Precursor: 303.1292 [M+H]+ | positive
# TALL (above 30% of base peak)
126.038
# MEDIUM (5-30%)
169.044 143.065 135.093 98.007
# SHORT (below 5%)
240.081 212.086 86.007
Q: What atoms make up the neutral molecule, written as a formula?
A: C12H19FN4O2S
Q: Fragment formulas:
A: 240.081 C10H14N3O2S+; 135.093 C5H12FN2O+
Q: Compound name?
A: N-(2-fluoroethyl)-2-({[1-(1,3-thiazol-2-yl)propyl]carbamoyl}amino)propanamide
Q: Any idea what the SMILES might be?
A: CCC(NC(=O)NC(C)C(=O)NCCF)c1nccs1
Q: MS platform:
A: Bruker timsTOF Pro 2
Q: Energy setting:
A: 20/40/60 eV combined
Q: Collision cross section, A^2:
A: 167.6
